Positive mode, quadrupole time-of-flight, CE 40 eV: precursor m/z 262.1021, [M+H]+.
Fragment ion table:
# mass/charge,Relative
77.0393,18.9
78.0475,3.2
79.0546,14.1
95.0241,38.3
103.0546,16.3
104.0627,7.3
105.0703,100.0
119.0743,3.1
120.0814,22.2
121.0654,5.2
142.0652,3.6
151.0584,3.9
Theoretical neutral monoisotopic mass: 261.0936. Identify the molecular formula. C13H15N3OS. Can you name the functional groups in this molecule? amide, thioether, benzene ring, pyrazole. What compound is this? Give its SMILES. CSCc1cccc(CNC(=O)c2cc[nH]n2)c1.
